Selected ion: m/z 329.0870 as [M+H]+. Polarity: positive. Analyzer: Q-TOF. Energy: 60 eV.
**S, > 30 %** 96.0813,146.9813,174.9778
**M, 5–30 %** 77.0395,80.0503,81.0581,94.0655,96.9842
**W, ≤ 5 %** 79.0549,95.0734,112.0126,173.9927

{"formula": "C15H15ClF2N2O2", "smiles": "Cc1noc(C)c1C(C)(C)NC(=O)c1ccc(Cl)c(F)c1F"}
